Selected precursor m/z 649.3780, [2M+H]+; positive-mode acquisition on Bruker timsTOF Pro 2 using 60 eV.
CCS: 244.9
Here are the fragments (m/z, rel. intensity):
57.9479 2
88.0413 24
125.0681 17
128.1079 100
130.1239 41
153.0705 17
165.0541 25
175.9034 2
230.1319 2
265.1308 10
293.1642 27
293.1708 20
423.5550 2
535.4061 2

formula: C17H25FN2O3
smiles: CCC1(C)CN(C(=O)NCc2ccc(F)c(COC)c2)CCO1
